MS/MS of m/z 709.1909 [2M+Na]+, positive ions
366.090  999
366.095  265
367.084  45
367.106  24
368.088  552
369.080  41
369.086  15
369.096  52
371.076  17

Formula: C16H22ClNO3S
Instrument: Bruker timsTOF Pro 2
Collision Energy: 20 eV
Ccs: 252.7
